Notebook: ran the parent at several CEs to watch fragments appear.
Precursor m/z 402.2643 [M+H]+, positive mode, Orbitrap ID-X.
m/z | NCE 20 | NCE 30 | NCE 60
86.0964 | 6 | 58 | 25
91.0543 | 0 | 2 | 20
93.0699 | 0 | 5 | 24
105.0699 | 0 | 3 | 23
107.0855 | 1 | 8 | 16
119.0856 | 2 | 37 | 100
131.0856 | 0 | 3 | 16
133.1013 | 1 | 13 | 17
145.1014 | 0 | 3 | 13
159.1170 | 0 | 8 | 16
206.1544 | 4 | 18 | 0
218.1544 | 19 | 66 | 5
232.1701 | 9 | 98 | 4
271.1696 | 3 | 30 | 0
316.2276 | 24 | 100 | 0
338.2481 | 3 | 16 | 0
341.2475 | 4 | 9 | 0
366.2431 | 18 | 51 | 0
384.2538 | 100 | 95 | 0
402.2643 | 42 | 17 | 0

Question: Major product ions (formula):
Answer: 384.2538 C24H34NO3+; 366.2431 C24H32NO2+; 338.2481 C23H32NO+; 316.2276 C20H30NO2+; 271.1696 C18H23O2+; 107.0855 C8H11+; 86.0964 C5H12N+
Question: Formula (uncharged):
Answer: C24H35NO4
Question: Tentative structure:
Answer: O=C1NC(CC(C)C)C2C(C)C(C)=CC3C=C(C)CCC(O)CC=CC(=O)OC132
